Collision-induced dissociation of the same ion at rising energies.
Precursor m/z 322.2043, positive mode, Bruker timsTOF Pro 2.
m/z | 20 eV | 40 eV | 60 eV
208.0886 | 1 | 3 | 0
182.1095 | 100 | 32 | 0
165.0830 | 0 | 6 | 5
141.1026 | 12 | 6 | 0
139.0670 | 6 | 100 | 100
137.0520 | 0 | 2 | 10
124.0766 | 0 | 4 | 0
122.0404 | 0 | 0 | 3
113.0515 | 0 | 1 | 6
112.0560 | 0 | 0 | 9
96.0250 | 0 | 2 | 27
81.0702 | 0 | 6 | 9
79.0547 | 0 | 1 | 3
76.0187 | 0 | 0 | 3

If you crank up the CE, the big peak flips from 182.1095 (C9H13FN3+) to 139.0670 (C7H8FN2+).
adduct: [M+H]+
formula: C16H24FN5O
smiles: NCC1CCC(NC(=O)N2CCN(c3ccc(F)cn3)CC2)C1
